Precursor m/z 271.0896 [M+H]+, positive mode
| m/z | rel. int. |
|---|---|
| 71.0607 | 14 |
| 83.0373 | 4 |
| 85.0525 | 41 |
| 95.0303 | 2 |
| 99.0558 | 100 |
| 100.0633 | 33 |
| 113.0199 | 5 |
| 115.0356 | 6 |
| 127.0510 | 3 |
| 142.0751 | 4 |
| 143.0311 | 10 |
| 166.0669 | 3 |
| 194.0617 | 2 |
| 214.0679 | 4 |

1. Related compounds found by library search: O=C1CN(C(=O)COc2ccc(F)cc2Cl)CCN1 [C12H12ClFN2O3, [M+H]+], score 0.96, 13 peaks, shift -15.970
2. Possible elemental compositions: C14H16ClFO2 (+0.1 ppm), C12H12F2N2O3 (+2.7 ppm), C12H12F6 (-7.4 ppm), C13H19O2PS (-7.5 ppm), C7H15FN4O4S (+9.3 ppm); 28 CHNOPSFCl formulas within 10 ppm
3. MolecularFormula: C12H12F2N2O3
4. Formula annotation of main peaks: 143.0311 C7H5F2O+, 100.0633 C4H8N2O+, 99.0558 C4H7N2O+, 85.0525 C4H7NO+, 71.0607 C3H7N2+
5. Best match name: 4-[2-(2,4-difluorophenoxy)acetyl]piperazin-2-one
6. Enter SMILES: O=C1CN(C(=O)COc2ccc(F)cc2F)CCN1
7. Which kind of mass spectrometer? Bruker timsTOF Pro 2
8. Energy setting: 40 eV
9. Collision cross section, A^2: 159.9
